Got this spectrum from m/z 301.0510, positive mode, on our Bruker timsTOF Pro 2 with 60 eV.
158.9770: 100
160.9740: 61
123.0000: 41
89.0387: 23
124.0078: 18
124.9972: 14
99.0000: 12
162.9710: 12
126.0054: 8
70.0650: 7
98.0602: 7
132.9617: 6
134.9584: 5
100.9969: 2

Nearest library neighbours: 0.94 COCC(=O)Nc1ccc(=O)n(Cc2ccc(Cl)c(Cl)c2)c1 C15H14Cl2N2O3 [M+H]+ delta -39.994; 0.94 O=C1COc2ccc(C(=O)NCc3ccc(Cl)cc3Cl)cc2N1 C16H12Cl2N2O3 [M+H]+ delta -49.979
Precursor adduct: [M+H]+
Deduce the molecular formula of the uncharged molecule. C13H14Cl2N2O2
SMILES: O=C1CCCC(C(=O)NCc2ccc(Cl)cc2Cl)N1
Known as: (2R)-N-[(2,4-dichlorophenyl)methyl]-6-oxopiperidine-2-carboxamide
